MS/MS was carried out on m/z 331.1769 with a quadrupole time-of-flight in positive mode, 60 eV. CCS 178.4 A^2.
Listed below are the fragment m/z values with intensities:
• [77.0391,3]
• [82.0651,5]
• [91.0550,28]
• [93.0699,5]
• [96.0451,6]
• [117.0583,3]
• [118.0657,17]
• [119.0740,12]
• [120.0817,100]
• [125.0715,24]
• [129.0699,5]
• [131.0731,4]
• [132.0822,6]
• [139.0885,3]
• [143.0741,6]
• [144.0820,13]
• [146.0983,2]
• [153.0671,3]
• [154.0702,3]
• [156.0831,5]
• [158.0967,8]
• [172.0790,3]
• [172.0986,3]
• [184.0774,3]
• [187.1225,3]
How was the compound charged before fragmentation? [M+H]+
Which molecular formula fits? C17H22N4O3
Proper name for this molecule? 3-{[(1,3-dimethyl-2,6-dioxo-1,2,3,6-tetrahydropyrimidin-4-yl)methyl](3-methylphenyl)amino}propanamide
Structure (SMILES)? Cc1cccc(N(CCC(N)=O)Cc2cc(=O)n(C)c(=O)n2C)c1
